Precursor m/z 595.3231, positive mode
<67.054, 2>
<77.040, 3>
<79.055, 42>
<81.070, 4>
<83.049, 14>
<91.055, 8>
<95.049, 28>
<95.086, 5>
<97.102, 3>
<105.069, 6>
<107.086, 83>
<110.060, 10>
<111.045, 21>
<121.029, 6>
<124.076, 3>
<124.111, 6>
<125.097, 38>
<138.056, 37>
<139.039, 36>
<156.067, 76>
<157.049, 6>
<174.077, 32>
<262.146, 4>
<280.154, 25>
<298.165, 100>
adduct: [2M+H]+
formula: C15H23NO5
precursor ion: C30H47N2O10+
fragments: 298.165 C15H24NO5+, 156.067 C7H10NO3+, 107.086 C8H11+
smiles: O=C(NC1CCCC2OCCC12)C1=CC(O)C(O)C(O)C1
instrument: Bruker timsTOF Pro 2
collision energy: 60 eV
ccs: 243.9
